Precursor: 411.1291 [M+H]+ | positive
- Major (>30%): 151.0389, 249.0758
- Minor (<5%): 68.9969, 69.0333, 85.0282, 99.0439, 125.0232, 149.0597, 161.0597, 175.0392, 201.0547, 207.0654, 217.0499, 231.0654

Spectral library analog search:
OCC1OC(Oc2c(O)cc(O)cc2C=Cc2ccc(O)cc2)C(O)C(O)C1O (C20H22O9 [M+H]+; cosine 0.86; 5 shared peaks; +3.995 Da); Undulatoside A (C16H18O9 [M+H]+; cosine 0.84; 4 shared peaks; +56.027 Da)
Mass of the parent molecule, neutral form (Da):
410.1213
Which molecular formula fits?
C19H22O10
Based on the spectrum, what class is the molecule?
Organic oxygen compounds > Organooxygen compounds > Carbohydrates and carbohydrate conjugates
Which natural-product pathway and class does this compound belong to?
Polyketides / Cyclic polyketides / 2-pyrone derivatives
Compound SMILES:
COc1cc(-c2c(C)cc(O)cc2OC2OC(CO)C(O)C(O)C2O)oc(=O)c1
Identity:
Aloenin
MS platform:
Orbitrap ID-X
CE:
NCE 20/30/60 merged
